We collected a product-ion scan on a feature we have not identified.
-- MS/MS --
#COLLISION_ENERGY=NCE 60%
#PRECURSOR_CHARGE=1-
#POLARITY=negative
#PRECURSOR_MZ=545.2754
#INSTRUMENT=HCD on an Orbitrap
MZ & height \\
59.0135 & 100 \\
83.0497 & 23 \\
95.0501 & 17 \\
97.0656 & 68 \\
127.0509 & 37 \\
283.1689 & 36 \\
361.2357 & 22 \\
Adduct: [M-H]-
Neutral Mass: 546.2829
Diagnostic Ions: 59.0135 = acetate or sugar cross-ring ion
Formula: C30H42O9
Rdbe: 10
Smiles: CC(=O)OC1CC(OC(C)=O)C2(C)C(CC(O)C3(C)C2CCC2(C)C(C4=CC(=O)OC4O)CC4OC423)C1(C)C
